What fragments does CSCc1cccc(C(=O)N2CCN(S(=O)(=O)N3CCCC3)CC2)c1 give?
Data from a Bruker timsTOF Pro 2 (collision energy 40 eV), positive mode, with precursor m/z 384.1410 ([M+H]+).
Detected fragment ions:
+++ (>30%)	165.038 [C9H9OS+]
++ (5-30%)	137.043 [C8H9S+] / 119.050 [C8H7O+] / 118.042 [C3H8N3S+]
+ (<5%)	122.019 [C7H6S+] / 97.011 / 89.040 [C7H5+] / 103.055 [C8H7+]
CCS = 191.3
